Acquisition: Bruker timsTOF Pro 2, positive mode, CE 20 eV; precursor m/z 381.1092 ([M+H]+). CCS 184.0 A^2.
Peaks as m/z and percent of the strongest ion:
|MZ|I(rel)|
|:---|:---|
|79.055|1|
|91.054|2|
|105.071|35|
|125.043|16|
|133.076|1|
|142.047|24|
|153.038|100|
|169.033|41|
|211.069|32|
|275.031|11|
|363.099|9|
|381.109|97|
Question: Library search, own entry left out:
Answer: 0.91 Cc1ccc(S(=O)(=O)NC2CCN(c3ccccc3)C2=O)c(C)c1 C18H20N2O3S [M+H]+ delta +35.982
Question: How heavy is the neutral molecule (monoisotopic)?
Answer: 380.1006
Question: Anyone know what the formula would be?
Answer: C18H18F2N2O3S
Question: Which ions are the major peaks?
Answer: 363.099 C18H17F2N2O2S+, 211.069 C10H9F2N2O+, 142.047 C7H6F2N+
Question: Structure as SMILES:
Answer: Cc1ccc(S(=O)(=O)NC2CCN(c3c(F)cccc3F)C2=O)c(C)c1
Question: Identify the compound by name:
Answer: N-[1-(2,6-difluorophenyl)-2-oxopyrrolidin-3-yl]-2,4-dimethylbenzene-1-sulfonamide
